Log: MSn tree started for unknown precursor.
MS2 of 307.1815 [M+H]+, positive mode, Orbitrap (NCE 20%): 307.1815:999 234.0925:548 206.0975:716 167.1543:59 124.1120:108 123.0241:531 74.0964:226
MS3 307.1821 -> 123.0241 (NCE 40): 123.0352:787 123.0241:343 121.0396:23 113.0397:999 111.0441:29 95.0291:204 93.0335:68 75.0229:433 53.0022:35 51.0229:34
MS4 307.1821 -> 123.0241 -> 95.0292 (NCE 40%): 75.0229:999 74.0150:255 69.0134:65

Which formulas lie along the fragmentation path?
C17H24FN2O2+ -(C10H20N2O)-> C7H4FO+ -(CO)-> C6H4F+
Proposed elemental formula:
C17H23FN2O2
Tentative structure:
C(CCC)NC(=O)C1CCN(C(=O)c2ccccc2F)CC1
Putative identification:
N-butyl-1-(2-fluorobenzoyl)piperidine-4-carboxamide
